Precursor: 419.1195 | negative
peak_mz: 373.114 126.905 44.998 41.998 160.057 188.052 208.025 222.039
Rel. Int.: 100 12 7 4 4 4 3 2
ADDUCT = [M+HCOO]-
NEUTRAL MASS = 374.1213
FORMULA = C18H19FN4O2S
FRAGMENTS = 373.114 C18H18FN4O2S-; 208.025 C10H7FNOS-; 41.998 CNO-
DIAGNOSTIC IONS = 41.998 = cyanate
RDBE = 11
GROUPS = amide; benzene ring; pyrazole; thiazole; aryl fluoride
SMILES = CCc1nn(C)cc1NC(=O)Cn1c(-c2ccc(F)cc2)c(C)sc1=O
INSTRUMENT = Orbitrap ID-X
COLLISION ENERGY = merged NCE 15/20/60
